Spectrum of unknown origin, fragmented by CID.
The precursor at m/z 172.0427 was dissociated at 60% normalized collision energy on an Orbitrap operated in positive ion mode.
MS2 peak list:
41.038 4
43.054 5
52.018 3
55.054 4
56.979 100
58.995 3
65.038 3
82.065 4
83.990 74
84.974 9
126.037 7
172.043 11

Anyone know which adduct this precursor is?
[M+H]+
Neutral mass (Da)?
171.0354
Precursor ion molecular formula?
C7H10NO2S+
Assign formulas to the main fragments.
126.037 C6H8NS+, 83.990 C3H2NS+, 43.054 C3H7+, 41.038 C3H5+
Peak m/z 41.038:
C3H5+
Identify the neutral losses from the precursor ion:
CH2O2 (formic acid (or H2O + CO)) to 126.037; C4H8O2 (C4H8O2) to 83.990
Write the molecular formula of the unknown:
C7H9NO2S
Index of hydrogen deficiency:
4
Which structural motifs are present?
carboxylic acid; thiazole
Structure, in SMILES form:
c1(C(C)C)nc(C(=O)O)cs1
